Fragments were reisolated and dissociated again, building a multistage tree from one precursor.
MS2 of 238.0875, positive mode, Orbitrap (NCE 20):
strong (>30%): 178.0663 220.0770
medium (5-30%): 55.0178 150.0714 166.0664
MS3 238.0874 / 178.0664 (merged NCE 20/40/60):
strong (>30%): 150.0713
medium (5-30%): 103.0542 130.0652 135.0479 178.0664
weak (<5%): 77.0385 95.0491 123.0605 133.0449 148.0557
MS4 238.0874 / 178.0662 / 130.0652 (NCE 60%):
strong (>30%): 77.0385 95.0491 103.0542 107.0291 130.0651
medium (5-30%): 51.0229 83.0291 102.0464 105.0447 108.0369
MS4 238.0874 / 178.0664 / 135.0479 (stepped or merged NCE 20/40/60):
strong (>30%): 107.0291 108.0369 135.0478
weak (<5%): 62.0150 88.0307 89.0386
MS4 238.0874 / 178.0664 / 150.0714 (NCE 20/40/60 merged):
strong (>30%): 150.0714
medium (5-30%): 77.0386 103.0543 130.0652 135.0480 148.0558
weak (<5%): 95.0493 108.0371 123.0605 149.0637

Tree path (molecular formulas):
C12H13FNO3+, minus C2H4O2 gives C10H9FNO+, minus CHFO gives C9H8N+
C12H13FNO3+, minus C2H4O2 gives C10H9FNO+, minus C2H3O gives C8H6FN+
C12H13FNO3+, minus C2H4O2 gives C10H9FNO+, minus CO gives C9H9FN+
State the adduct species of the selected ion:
[M+H]+
Neutral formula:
C12H12FNO3
Give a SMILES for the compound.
O=C(O)CCN1C(=O)CCc2cc(F)ccc21
